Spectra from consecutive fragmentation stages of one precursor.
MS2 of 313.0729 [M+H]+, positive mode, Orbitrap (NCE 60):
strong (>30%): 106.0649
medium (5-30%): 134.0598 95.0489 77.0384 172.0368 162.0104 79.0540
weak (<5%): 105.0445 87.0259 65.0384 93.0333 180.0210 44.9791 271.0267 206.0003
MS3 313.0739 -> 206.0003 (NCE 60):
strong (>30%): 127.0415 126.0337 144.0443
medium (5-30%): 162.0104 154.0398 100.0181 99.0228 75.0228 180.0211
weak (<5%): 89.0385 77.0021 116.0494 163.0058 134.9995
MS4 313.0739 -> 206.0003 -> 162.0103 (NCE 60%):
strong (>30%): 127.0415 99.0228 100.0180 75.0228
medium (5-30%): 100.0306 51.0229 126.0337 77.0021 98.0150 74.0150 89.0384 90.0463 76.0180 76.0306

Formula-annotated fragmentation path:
C17H14ClN2O2+ -(C7H9N)-> C10H5ClNO2+ -(CO2)-> C9H5ClN+
{"formula": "C17H13ClN2O2", "smiles": "CN(C(=O)Oc1ccc(Cl)c2cccnc12)c1ccccc1"}
